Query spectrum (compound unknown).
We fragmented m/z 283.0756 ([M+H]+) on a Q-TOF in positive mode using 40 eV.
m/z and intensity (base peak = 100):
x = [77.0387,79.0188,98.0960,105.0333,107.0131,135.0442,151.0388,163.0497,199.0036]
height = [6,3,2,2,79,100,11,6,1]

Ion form [M+H]+; neutral M computed as 283.0756 - 1.0073 = 282.0683.
43 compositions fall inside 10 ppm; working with C12H14N2O4S (+3.2 ppm; RDBE 7).
Interpretation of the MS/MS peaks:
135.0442 C8H7O2+, loss of C4H8N2O2S
107.0131 C6H3O2+, loss of C6H12N2O2S
77.0387 C6H5+, loss of C6H10N2O4S; phenyl
Structural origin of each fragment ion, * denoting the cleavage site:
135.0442 *c1ccc2c(c1)OCCO2
The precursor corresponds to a C12H14N2O4S species with structure CN(CCC#N)S(=O)(=O)c1ccc2c(c1)OCCO2.
